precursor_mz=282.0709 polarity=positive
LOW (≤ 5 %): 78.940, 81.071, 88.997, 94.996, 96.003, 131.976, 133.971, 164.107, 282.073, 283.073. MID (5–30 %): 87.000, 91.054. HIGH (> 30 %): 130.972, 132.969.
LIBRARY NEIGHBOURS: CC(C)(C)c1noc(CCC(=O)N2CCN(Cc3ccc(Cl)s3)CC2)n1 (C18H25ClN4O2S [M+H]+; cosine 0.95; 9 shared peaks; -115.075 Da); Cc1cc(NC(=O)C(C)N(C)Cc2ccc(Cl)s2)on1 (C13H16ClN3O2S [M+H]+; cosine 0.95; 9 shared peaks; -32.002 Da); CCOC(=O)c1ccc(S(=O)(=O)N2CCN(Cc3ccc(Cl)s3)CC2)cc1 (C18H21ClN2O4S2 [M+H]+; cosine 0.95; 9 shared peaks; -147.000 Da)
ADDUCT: [M+H-NH3]+
FORMULA: C14H19ClN2OS
FRAGMENTS: 164.107 C10H14NO+; 130.972 C5H4ClS+; 94.996 C5H3S+; 81.071 C6H9+
SMILES: C=CCN(Cc1ccc(Cl)s1)C(=O)CC1(N)CCC1
NAME: 2-(1-aminocyclobutyl)-N-[(5-chlorothiophen-2-yl)methyl]-N-(prop-2-en-1-yl)acetamide
INSTRUMENT: Bruker timsTOF Pro 2
COLLISION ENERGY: stepped 20/40/60 eV
CCS: 161.6
